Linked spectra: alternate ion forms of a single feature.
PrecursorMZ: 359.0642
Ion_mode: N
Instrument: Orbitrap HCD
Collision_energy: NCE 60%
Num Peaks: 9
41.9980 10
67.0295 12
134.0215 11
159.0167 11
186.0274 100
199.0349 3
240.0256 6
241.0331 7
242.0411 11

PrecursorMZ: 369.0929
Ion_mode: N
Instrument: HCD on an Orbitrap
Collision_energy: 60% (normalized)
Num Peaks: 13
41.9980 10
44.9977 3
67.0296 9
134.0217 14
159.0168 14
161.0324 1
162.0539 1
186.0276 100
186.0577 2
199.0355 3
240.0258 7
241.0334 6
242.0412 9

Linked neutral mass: 324.0948 from 359.0642 as [M+Cl]-; 324.0947 from 369.0929 as [M+HCOO]-
{"formula": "C13H11F3N6O", "fragments": "from the [M+HCOO]- precursor, 186.0276 C7H3F3N3-; 67.0296 C3H3N2-; 41.9980 CNO-", "smiles": "O=C(Cn1ccnc1)NCc1nnc2cc(C(F)(F)F)ccn12"}
